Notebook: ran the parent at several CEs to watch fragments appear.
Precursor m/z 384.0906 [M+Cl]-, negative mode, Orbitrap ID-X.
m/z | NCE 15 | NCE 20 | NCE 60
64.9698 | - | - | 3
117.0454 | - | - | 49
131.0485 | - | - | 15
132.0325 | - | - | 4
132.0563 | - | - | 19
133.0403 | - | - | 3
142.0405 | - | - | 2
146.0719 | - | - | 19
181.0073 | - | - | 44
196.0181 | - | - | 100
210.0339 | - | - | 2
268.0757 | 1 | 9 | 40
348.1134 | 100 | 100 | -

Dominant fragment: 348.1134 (C15H18N5O3S-) at low energy, 196.0181 (C7H6N3O2S-) at high energy.
formula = C15H19N5O3S
smiles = CC(C)(O)CNS(=O)(=O)c1ccc(C#N)cc1NCc1ccn[nH]1
